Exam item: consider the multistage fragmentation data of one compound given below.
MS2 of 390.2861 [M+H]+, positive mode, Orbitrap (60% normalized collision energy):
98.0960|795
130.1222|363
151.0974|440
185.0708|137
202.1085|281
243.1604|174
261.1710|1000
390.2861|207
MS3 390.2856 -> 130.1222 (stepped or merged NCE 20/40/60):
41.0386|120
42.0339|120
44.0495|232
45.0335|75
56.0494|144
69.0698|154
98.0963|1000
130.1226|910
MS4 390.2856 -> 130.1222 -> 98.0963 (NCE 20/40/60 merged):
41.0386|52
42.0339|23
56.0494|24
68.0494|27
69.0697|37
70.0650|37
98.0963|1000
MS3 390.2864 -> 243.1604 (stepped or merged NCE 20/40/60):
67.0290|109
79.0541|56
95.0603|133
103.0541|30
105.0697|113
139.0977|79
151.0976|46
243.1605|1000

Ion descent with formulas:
C21H36N5O2+ -(C14H20N4O)-> C7H16NO+ -(CH4O)-> C6H12N+
C21H36N5O2+ -(C7H17NO2)-> C14H19N4+
1. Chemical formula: C21H35N5O2
2. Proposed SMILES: C1CN(c2cc(NCC)ncn2)CCC1CCC(=O)N1CCC(COC)CC1
3. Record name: 3-{1-[6-(ETHYLAMINO)PYRIMIDIN-4-YL]PIPERIDIN-4-YL}-1-[4-(METHOXYMETHYL)PIPERIDIN-1-YL]PROPAN-1-ONE
